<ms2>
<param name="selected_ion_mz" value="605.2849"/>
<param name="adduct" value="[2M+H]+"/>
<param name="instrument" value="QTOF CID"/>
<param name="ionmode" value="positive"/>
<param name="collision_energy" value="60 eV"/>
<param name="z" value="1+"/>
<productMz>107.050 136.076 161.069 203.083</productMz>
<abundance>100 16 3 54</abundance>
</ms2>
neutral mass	302.1379
formula	C15H18N4O3
precursor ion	C30H37N8O6+
groups	methoxy; urea; benzene ring
smiles	COc1ccccc1C(NC(=O)NC1CC1)c1noc(C)n1
